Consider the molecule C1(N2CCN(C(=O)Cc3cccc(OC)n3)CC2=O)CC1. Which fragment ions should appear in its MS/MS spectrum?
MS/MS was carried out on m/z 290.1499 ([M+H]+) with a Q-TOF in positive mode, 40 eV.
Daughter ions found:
- S (above 30% of base peak): 122.0604
- M (5-30%): 77.0391, 79.0546, 94.0655, 113.1078, 150.0552
- W (below 5%): 79.0421, 84.0812, 92.0499, 107.0370
CCS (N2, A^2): 171.8
